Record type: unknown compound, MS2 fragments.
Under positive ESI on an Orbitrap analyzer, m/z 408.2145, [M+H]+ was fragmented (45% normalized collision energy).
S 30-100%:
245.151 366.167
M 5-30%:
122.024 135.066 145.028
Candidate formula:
C21H25N7O2
In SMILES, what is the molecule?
Cc1nnc2ccc(N3CC4CN(C(=O)c5ccc(OC(C)C)nc5)CC4C3)nn12
